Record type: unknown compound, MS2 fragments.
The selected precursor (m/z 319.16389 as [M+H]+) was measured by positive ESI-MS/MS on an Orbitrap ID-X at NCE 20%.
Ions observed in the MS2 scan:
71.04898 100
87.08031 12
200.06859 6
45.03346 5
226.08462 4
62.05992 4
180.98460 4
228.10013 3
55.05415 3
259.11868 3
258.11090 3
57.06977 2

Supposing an [M+H]+ ion, M works out to 319.16389 - 1.0073 = 318.1566 Da.
Mass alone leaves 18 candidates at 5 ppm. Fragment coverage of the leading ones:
C12H22F4N2O3 -0.1 ppm, 88%
C15H21F3N2O2 +3.5 ppm, 95%
C13H18N8O2 +4.2 ppm, 95%
Fragments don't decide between C15H21F3N2O2 and C13H18N8O2 here. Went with C15H21F3N2O2 (+3.5 ppm, RDBE 5).
Can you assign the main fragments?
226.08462 C12H11F3N+, loss of C3H11NO2
200.06859 C10H9F3N+, loss of C5H13NO2
87.08031 C5H11O+, loss of C10H11F3N2O
71.04898 C4H7O+, loss of C11H15F3N2O
45.03346 C2H5O+, loss of C13H17F3N2O
Observed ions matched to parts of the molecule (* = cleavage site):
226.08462 *CCCCC(=N*)c1ccc(C(F)(F)F)cc1
200.06859 *CCC(=N*)c1ccc(C(F)(F)F)cc1
87.08031 *CCCCOC
71.04898 *CCCOC
Class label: Benzene and substituted derivatives / Trifluoromethylbenzenes
The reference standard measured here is fluvoxamine, C15H21F3N2O2, COCCCCC(=NOCCN)c1ccc(C(F)(F)F)cc1.
